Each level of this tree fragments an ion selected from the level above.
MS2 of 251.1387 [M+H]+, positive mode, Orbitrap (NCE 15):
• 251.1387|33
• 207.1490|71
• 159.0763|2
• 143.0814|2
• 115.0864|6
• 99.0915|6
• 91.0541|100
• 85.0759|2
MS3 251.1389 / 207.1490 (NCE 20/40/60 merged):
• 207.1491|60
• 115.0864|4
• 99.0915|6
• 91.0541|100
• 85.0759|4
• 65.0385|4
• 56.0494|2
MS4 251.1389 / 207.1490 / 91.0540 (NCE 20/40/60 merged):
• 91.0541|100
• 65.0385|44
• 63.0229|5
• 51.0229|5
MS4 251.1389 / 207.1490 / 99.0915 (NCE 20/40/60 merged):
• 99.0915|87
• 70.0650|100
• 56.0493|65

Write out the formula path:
C13H19N2O3+, minus CO2 gives C12H19N2O+, minus C5H12N2O gives C7H7+
C13H19N2O3+, minus CO2 gives C12H19N2O+, minus C7H8O gives C5H11N2+
Candidate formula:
C13H18N2O3
Connectivity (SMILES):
N1CCN(C(=O)OCc2ccccc2)C(CO)C1
